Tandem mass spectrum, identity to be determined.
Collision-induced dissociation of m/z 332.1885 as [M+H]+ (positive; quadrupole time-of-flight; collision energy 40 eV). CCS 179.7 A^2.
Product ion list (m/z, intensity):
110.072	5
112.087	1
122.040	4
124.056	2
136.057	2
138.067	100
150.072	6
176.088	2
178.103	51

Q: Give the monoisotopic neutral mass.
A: 331.1808
Q: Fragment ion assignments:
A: 178.103 C11H13FN+, 150.072 C9H9FN+, 138.067 C6H8N3O+
Q: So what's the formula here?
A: C17H22FN5O
Q: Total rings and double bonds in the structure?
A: 9
Q: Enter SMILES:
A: Cc1cc(NC(=O)NC2CCCN(c3ccccc3F)C2)nn1C
